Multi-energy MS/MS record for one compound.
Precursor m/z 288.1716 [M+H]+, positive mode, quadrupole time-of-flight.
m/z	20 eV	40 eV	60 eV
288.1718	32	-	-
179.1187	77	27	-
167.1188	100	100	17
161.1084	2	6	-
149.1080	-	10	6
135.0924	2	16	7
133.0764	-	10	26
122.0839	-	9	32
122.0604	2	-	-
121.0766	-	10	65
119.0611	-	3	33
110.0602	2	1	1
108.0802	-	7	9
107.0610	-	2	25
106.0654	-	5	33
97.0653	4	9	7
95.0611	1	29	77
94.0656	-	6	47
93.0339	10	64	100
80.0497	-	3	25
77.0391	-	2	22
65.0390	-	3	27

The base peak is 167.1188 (C9H15N2O+) when the collision energy is low and 93.0339 (C6H5O+) when it is high.
{"fragments": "179.1187 C10H15N2O+, 167.1188 C9H15N2O+, 135.0924 C8H11N2+, 133.0764 C8H9N2+, 122.0839 C7H10N2+, 121.0766 C7H9N2+, 119.0611 C7H7N2+, 107.0610 C6H7N2+", "formula": "C16H21N3O2", "smiles": "Cn1nccc1C1OCCCC1CNC(=O)C#CC1CC1", "name": "3-cyclopropyl-N-{[(2R,3S)-2-(1-methyl-1H-pyrazol-5-yl)oxan-3-yl]methyl}prop-2-ynamide"}
